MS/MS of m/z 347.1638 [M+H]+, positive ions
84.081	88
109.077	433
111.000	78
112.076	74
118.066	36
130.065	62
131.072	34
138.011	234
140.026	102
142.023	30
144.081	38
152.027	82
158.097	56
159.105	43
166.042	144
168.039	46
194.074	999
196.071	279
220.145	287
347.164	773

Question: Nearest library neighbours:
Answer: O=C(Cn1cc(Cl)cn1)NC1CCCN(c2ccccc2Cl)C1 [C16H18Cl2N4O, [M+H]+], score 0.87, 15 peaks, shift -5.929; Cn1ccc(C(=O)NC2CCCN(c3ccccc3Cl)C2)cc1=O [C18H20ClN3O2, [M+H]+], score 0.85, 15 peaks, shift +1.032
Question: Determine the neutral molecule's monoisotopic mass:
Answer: 346.1560
Question: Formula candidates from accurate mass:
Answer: C15H26N2O5S (+0.8 ppm), C23H22O3 (-1.1 ppm), C18H23ClN4O (+1.4 ppm), C15H24ClFN4O2 (-1.9 ppm); 64 CHNOPSFCl formulas within 10 ppm
Question: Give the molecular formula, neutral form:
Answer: C18H23ClN4O
Question: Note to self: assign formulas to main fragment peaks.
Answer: 220.145 C12H18N3O+, 194.074 C11H13ClN+, 166.042 C9H9ClN+, 152.027 C8H7ClN+, 140.026 C7H7ClN+, 138.011 C7H5ClN+, 109.077 C6H9N2+, 84.081 C5H10N+
Question: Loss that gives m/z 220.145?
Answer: C6H6ClN
Question: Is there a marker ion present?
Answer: 84.081 = tetrahydropyridinium (piperidine type)
Question: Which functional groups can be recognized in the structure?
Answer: amide; aniline nitrogen; benzene ring; piperidine; pyrazole; aryl chloride
Question: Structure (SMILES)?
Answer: C1(NC(=O)Cc2c(C)n[nH]c2C)CCCN(c2ccccc2Cl)C1
Question: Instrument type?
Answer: Bruker timsTOF Pro 2
Question: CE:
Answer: 20/40/60 eV combined
Question: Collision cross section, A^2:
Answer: 183.0
